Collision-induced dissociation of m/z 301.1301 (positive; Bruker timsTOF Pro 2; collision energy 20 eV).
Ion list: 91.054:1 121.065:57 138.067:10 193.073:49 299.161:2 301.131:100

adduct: [M+H]+
formula: C15H16N4O3
rdbe: 10
groups: methoxy; benzene ring; imidazole; pyrimidine
smiles: COc1cccc(Cn2c(=O)c3c(ncn3C)n(C)c2=O)c1
name: 1-[(3-methoxyphenyl)methyl]-3,7-dimethyl-2,3,6,7-tetrahydro-1H-purine-2,6-dione
